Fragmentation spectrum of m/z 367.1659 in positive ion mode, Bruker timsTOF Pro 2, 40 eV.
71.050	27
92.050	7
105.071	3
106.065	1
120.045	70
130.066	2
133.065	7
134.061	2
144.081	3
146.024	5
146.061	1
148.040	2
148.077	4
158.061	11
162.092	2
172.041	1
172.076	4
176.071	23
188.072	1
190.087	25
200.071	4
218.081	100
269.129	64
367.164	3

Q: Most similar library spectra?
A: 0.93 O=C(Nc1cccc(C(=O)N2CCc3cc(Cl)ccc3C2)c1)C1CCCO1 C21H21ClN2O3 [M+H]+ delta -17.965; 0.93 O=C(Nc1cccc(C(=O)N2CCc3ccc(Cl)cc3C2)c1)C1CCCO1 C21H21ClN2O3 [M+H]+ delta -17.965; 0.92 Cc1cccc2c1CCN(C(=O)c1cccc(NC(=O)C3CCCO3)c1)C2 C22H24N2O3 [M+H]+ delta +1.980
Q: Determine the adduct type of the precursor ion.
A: [M+H]+
Q: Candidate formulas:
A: C21H22N2O4 (+1.8 ppm), C16H28FO6P (-5.8 ppm), C14H24F6N2S (+6.0 ppm); 80 CHNOPSFCl formulas within 10 ppm
Q: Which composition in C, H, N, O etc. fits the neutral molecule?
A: C21H22N2O4
Q: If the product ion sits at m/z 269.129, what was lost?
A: C5H6O2
Q: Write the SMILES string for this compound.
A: O=C(Nc1cccc(C(=O)N2CCc3ccc(O)cc3C2)c1)C1CCCO1
